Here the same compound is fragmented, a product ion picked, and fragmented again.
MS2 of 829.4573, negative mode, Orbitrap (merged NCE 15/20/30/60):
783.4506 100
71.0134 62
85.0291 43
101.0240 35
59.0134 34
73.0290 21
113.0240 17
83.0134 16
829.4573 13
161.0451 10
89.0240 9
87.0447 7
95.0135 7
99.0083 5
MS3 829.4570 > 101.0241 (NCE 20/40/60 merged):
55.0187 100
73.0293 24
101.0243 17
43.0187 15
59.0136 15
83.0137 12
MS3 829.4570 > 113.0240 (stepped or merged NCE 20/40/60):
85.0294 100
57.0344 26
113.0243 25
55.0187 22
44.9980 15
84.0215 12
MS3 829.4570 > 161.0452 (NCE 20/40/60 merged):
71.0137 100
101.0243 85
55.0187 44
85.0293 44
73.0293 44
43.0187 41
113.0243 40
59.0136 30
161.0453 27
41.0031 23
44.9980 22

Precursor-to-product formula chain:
C42H69O16- -(C38H64O13)-> C4H5O3-
C42H69O16- -(C37H64O13)-> C5H5O3-
C42H69O16- -(C36H60O11)-> C6H9O5-
ADDUCT: [M+HCOO]-
FORMULA: C41H68O14
CLASS: Steroids and steroid derivatives / Steroidal glycosides
SMILES: CC(C)(O)C1CCC(C)(C2C(O)CC3(C)C4CC(O)C5C(C)(C)C(OC6OCC(O)C(O)C6OC6OC(CO)C(O)C(O)C6O)CCC56CC46CCC23C)O1
NAME: Astragaloside III
